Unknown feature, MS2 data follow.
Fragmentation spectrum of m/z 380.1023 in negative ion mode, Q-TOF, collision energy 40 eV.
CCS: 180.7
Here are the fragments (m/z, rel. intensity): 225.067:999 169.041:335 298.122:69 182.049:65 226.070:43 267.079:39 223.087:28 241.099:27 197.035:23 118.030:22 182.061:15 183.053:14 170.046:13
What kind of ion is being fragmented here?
[M+HCOO]-
Molecular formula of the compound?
C16H18ClN3O3
Identify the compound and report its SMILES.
CNC(=O)CC1(O)CCCN(C(=O)c2cc(C#N)ccc2Cl)C1
Identify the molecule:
2-[1-(2-chloro-5-cyanobenzoyl)-3-hydroxypiperidin-3-yl]-N-methylacetamide
